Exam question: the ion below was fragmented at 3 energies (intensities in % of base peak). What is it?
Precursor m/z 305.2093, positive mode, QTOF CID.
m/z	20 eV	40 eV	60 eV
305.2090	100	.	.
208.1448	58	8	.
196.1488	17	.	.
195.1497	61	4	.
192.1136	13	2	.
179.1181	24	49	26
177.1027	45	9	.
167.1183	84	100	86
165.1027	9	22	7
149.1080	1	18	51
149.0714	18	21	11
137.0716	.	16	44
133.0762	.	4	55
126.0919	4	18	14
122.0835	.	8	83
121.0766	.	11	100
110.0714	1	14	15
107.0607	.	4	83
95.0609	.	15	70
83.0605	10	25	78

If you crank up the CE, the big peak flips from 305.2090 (C15H25N6O+) to 121.0766 (C7H9N2+).
Precursor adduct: [M+H]+. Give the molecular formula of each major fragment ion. 208.1448 C11H18N3O+, 192.1136 C10H14N3O+, 179.1181 C10H15N2O+, 177.1027 C10H13N2O+, 167.1183 C9H15N2O+, 165.1027 C9H13N2O+, 149.1080 C9H13N2+, 149.0714 C8H9N2O+. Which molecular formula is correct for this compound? C15H24N6O. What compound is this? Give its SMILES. c1nnn(CC)c1CNCC1CCCOC1c1nccn1C.
